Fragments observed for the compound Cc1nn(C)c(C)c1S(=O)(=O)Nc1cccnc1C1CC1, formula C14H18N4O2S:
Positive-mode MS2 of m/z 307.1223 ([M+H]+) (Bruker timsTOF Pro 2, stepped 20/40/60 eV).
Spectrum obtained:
307.124 100
197.039 12
173.039 19
133.077 38
132.069 11
119.061 84
118.060 7
111.093 8
